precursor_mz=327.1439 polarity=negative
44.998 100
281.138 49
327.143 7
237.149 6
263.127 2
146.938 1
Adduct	[M+HCOO]-
Candidate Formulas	C16H23FOS (+1.2 ppm), C13H24F2O2S (-2.9 ppm), C15H22O5 (-3.6 ppm); 8 CHNOPSFCl formulas within 5 ppm
Formula	C15H22O5
Neutral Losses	CH2O2 (formic acid from the adduct) to 281.138
Class	Terpene lactones
Np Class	Terpenoids; Sesquiterpenoids
Groups	lactone; alcohol
Smiles	CC1(CO)CC2C(O)C3=C(CC(C)(O)C2C1)C(=O)OC3
Name	Lactarorufin B
Instrument	Orbitrap ID-X
Collision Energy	NCE 20
